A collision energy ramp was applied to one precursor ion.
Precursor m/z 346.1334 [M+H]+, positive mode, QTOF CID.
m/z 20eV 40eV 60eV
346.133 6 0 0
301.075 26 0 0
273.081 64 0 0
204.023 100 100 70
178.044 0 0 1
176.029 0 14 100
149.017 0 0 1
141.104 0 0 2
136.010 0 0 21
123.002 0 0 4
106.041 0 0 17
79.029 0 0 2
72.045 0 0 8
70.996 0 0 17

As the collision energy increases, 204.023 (C9H6N3OS+) gives way to 176.029 (C8H6N3S+) as the dominant ion.
Formula: C16H19N5O2S
Smiles: c1(-c2nc(C)c(C(=O)N3CCCC3C(=O)N(C)C)s2)ncccn1
Name: N,N-dimethyl-1-[4-methyl-2-(pyrimidin-2-yl)-1,3-thiazole-5-carbonyl]pyrrolidine-2-carboxamide
